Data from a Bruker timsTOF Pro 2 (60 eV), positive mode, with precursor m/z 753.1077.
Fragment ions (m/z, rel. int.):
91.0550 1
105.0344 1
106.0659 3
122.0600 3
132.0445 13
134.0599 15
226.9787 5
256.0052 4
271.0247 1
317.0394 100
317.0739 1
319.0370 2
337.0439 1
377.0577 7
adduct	[2M+H]+
formula	C15H12F4N2O3S
smiles	NC(=O)c1ccc(CNS(=O)(=O)c2ccc(F)c(C(F)(F)F)c2)cc1
